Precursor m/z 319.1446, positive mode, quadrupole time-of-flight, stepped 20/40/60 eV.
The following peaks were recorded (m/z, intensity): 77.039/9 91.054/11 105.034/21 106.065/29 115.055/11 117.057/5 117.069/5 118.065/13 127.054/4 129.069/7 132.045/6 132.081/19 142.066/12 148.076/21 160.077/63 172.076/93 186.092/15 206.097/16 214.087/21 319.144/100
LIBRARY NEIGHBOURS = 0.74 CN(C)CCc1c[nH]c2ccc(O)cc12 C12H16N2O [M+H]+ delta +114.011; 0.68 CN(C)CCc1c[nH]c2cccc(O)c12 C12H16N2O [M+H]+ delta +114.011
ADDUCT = [M+H-CH3OH]+
FORMULA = C21H22N2O3
DIAGNOSTIC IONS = 91.054 = benzyl/tropylium, 77.039 = phenyl
RDBE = 12
SMILES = COCc1ccccc1NC(=O)CCCc1ncc(-c2ccccc2)o1
NAME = N-[2-(methoxymethyl)phenyl]-4-(5-phenyl-1,3-oxazol-2-yl)butanamide
